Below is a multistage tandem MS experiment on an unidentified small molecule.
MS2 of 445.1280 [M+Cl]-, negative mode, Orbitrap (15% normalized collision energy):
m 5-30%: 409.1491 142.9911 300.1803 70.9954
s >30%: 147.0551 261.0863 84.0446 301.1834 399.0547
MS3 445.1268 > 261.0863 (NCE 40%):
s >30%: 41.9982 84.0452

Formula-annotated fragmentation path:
C21H22ClN4O5- -(C8H9ClN2O)-> C13H13N2O4-
Deduce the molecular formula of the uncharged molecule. C21H22N4O5. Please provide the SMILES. O=C(CCCNC(=O)N1CC(=O)Nc2ccccc21)NCc1ccc2c(c1)OCO2.
